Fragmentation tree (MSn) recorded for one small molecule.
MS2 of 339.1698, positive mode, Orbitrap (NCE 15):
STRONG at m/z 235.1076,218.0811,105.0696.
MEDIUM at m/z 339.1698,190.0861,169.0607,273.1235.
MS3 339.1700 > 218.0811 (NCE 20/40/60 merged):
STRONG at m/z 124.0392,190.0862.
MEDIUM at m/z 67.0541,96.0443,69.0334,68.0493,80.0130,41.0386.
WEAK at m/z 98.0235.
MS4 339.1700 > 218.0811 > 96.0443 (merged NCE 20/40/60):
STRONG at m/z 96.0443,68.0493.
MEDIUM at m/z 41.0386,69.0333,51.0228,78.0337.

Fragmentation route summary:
C20H23N2O3+ -(C8H11N)-> C12H12NO3+ -(C7H6O2)-> C5H6NO+
1. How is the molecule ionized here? [M+H]+
2. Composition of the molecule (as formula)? C20H22N2O3
3. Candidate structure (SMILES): CC(NC(=O)C(C)N1C(=O)C2C3C=CC(C3)C2C1=O)c1ccccc1
4. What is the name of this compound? 2-(1,3-dioxo-1,3,3a,4,7,7a-hexahydro-2H-4,7-methanoisoindol-2-yl)-N-(1-phenylethyl)propanamide
